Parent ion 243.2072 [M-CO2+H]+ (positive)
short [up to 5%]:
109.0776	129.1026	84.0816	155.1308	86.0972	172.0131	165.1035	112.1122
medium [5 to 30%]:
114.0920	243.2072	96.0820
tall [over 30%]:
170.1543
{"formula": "C14H26N2O4", "fragments": "170.1543 C10H20NO+; 129.1026 C6H13N2O+; 114.0920 C6H12NO+; 109.0776 C6H9N2+; 96.0820 C6H10N+", "smiles": "C1C(C)OC(C)CN1C(C(=O)N(C)CC(=O)O)C(C)C", "instrument": "Bruker timsTOF Pro 2", "collision_energy": "20/40/60 eV combined", "ccs": "157.3"}
